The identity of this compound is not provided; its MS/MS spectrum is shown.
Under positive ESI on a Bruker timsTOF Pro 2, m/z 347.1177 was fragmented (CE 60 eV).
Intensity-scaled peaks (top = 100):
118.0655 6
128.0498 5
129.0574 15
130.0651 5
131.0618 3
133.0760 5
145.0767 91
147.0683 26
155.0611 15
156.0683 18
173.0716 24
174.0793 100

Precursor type [M+H]+; M(neutral) = 347.1177 - 1.0073 = 346.1104 Da.
Accurate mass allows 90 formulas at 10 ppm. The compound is C16H18N4O3S (+1.3 ppm, 10 rings plus double bonds).
Fragment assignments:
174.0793 C10H10N2O+, loss of C6H9N2O2S
173.0716 C10H9N2O+, loss of C6H10N2O2S
155.0611 C10H7N2+, loss of C6H12N2O3S
145.0767 C9H9N2+, loss of C7H10N2O3S
133.0760 C8H9N2+, loss of C8H10N2O3S
129.0574 C9H7N+, loss of C7H12N3O3S
118.0655 C8H8N+, loss of C8H11N3O3S
Annotated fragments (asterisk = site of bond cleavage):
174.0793 *Nc1ccc2[nH]c(=O)c(C)cc2c1
173.0716 *Nc1ccc2[nH]c(=O)c(C)cc2c1
Compound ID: N-(3-methyl-2-oxo-1,2-dihydroquinolin-6-yl)-1-(propan-2-yl)-1H-imidazole-4-sulfonamide; molecular formula C16H18N4O3S; SMILES c1c(NS(=O)(=O)c2cn(C(C)C)cn2)ccc2[nH]c(=O)c(C)cc12
